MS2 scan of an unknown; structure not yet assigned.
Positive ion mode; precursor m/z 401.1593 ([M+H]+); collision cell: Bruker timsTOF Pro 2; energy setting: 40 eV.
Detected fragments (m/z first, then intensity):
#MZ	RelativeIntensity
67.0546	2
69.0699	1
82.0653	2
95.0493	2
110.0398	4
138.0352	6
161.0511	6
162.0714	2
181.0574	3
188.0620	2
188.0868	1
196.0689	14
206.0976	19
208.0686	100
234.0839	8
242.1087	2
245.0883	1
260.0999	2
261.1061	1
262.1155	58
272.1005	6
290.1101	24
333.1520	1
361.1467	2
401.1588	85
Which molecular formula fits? C21H19F3N4O. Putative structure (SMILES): O=C(Nc1ccc(F)cc1)C1CCN(c2nc(C(F)F)nc3ccccc23)CC1.
